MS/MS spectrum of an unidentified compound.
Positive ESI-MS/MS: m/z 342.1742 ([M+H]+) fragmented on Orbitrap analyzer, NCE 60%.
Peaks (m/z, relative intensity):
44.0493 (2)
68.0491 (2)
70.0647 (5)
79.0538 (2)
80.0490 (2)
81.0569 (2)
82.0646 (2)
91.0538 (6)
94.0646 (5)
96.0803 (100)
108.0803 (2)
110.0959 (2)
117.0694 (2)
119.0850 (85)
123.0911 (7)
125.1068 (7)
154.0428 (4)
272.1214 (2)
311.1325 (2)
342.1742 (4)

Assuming [M+H]+, what neutral mass results? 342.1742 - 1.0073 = 341.1669 Da.
Candidate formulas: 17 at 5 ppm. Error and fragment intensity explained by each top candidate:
C16H25FN3O2P +0.2 ppm, 97%
C18H23N5S -1.4 ppm, 98%
C15H21F2N5O2 +1.7 ppm, 97%
C20H24ClN3 +3.1 ppm, 97%
C15H24FN5OS -4.8 ppm, 100%
C18H23N5S and C15H24FN5OS tie on the fragments. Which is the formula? C18H23N5S (-1.4 ppm, RDBE 10).
Candidate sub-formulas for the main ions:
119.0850 C9H11+, loss of C9H13N5S
96.0803 C6H10N+, loss of C12H14N4S
91.0538 C7H7+, loss of C11H17N5S; benzyl/tropylium
70.0647 C4H8N+, loss of C14H16N4S
Portions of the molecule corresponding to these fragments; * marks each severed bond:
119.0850 *Cc1ccc(C)c(C)c1
96.0803 *C1CCN(C)CC1
Hence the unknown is Cc1ccc(Cc2nn3c(C4CCN(C)CC4)nnc3s2)cc1C, corresponding to C18H23N5S.
Exact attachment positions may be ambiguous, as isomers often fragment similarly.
